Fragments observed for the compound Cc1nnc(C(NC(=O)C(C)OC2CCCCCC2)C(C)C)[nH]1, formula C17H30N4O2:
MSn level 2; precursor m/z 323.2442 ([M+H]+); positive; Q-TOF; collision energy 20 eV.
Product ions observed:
big peaks, above 30% of base peak: 138.1031 [C7H12N3+] 227.1510 [C10H19N4O2+]. mid-size peaks, 5-30%: 155.1298 [C7H15N4+] 323.2450 [C17H31N4O2+]. small peaks, below 5%: 97.1017 [C7H13+].
Collision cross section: 186.4
